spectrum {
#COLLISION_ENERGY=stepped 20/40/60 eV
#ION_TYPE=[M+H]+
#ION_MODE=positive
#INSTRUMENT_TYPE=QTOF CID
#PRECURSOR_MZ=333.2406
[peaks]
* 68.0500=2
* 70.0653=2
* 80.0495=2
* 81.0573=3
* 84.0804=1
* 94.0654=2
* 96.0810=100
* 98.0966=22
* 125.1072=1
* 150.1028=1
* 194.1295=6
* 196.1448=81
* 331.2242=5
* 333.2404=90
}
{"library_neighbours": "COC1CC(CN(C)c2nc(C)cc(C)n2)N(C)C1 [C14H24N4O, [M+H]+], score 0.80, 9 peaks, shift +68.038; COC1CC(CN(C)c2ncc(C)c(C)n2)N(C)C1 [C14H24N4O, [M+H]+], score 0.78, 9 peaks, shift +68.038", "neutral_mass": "332.2325", "formula": "C17H28N6O", "smiles": "O=C1CNCCN1C1CCCN(Cc2nnc3n2CCCCC3)C1"}
